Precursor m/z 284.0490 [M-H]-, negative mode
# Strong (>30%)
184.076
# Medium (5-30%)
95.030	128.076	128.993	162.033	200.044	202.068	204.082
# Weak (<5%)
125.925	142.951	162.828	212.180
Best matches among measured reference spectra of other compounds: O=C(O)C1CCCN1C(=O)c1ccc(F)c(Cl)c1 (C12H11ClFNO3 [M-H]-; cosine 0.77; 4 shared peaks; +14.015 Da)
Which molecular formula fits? C13H13ClFNO3
Precursor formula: C13H12ClFNO3-
SMILES: O=C(O)C1CCCCN1C(=O)c1cccc(F)c1Cl
Which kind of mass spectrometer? Bruker timsTOF Pro 2
Energy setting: 40 eV
Collision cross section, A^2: 161.0
